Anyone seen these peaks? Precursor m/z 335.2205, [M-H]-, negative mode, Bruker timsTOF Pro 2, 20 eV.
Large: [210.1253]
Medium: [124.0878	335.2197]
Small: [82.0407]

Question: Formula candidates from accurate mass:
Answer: C16H28N6O2 (+1.2 ppm), C14H33N4O3P (-3.7 ppm), C17H37O2PS (+7.7 ppm), C14H27F3N6 (+8.5 ppm); 19 CHNOPSFCl formulas within 10 ppm
Question: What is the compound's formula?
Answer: C16H28N6O2
Question: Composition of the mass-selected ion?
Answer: C16H27N6O2-
Question: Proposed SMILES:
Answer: CC(C)n1nccc1NC(=O)NCCCN1CCC(C(N)=O)CC1
